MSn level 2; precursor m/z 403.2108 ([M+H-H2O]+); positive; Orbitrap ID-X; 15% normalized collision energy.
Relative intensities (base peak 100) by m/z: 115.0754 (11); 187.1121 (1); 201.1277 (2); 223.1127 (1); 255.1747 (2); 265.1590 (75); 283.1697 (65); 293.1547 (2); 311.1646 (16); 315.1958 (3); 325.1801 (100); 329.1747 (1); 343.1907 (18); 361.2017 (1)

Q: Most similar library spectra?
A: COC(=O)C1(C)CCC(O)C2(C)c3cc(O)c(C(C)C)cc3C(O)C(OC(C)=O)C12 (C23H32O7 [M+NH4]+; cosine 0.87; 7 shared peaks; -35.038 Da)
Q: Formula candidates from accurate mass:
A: C21H34F2O4S (-1.2 ppm), C23H32O7 (-1.7 ppm), C19H37ClN4S2 (-1.7 ppm), C16H29FN6O6 (+2.0 ppm), C18H34FN4O2PS (+4.0 ppm); 54 CHNOPSFCl formulas within 5 ppm
Q: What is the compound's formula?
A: C23H32O7
Q: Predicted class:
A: Diterpenoids
Q: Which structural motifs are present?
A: ester, phenol, alcohol, methoxy, benzene ring
Q: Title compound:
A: Methyl 6-(acetyloxy)-1,7,11-trihydroxyabieta-8(14),9(11),12-trien-18-oate
Q: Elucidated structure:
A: COC(=O)C1(C)CCC(O)C2(C)c3c(O)cc(C(C)C)cc3C(O)C(OC(C)=O)C12
